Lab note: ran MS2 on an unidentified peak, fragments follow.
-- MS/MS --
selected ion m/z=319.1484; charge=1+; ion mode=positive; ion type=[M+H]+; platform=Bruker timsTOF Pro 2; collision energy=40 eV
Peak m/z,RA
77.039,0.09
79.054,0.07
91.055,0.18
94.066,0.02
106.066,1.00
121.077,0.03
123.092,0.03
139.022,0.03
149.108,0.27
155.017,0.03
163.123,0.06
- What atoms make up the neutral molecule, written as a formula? C17H22N2O2S
- Annotation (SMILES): Cc1ccc(S(=O)(=O)CC(C)NCc2ccc(C)cn2)cc1
- Proposed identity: [1-(4-methylbenzenesulfonyl)propan-2-yl][(5-methylpyridin-2-yl)methyl]amine
